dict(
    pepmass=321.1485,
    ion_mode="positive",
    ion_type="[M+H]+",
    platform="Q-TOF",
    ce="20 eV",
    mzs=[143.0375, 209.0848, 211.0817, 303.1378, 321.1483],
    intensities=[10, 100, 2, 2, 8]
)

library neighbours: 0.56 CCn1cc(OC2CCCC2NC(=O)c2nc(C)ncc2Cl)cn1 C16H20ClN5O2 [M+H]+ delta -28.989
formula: C16H21ClN4O
precursor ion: C16H22ClN4O+
smiles: CC(C)c1nc(C2(NCc3cc(Cl)ccn3)CCCC2)no1
name: N-[(4-chloropyridin-2-yl)methyl]-1-[5-(propan-2-yl)-1,2,4-oxadiazol-3-yl]cyclopentan-1-amine
